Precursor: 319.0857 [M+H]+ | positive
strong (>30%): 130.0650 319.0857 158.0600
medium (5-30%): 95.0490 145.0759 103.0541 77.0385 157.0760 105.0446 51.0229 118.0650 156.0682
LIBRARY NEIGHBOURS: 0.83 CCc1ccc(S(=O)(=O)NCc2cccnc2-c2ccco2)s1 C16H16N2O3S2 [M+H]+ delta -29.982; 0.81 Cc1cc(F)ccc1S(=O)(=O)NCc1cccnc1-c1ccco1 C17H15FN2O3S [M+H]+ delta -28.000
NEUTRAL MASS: 318.0787
FORMULA: C14H14N4O3S
FRAGMENTS: 158.0600 C10H8NO+; 157.0760 C10H9N2+; 145.0759 C9H9N2+; 130.0650 C9H8N+; 77.0385 C6H5+
GROUPS: sulfonamide, pyridine, furan, pyrazole
SMILES: Cn1cc(S(=O)(=O)NCc2cccnc2-c2ccco2)cn1
INSTRUMENT: Orbitrap ID-X, MSn scans merged into one pseudo-MS2
COLLISION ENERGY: stepped or merged NCE 20/40/45/60
